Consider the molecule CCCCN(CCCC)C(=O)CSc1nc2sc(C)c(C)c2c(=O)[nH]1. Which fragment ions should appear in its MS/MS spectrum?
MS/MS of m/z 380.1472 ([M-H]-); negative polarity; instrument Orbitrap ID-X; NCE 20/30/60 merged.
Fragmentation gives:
41.9980:8[CNO-] 57.9751:7 136.0220:4 179.0276:34[C8H7N2OS-] 222.9997:46[C9H7N2OS2-] 224.0075:13[C9H8N2OS2-] 250.9944:100[C10H7N2O2S2-] 380.1464:48[C18H26N3O2S2-]
